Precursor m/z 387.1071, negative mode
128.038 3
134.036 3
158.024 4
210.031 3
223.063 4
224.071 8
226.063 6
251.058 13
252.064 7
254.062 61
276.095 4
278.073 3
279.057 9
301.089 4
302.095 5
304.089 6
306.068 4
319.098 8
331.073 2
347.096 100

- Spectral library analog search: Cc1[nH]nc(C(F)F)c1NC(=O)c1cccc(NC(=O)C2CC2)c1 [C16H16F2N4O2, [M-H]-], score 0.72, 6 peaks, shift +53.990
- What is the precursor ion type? [M-H]-
- Elemental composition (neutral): C19H15F3N4O2
- What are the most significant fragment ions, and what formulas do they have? 347.096 C19H12FN4O2-, 319.098 C18H12FN4O-, 306.068 C17H9FN3O2-, 302.095 C18H12N3O2-, 301.089 C18H10FN4-, 251.058 C13H7N4O2-, 226.063 C12H8N3O2-, 224.071 C14H10NO2-
- Any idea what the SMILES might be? Cc1[nH]nc(C(F)F)c1NC(=O)c1cccc(NC(=O)c2ccc(F)cc2)c1
- Instrument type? Bruker timsTOF Pro 2
- Energy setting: 40 eV
- CCS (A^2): 199.1
